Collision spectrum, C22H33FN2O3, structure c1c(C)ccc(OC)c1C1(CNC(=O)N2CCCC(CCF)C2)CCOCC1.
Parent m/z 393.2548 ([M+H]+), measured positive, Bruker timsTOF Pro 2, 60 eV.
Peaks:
No.,ProductMz,intensity
1,95.0861,1.00
2,132.1194,0.56
3,105.0706,0.26
4,93.0704,0.23
5,96.0814,0.21
6,158.0736,0.17
7,138.0925,0.17
8,171.0813,0.13
CCS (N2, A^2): 190.0
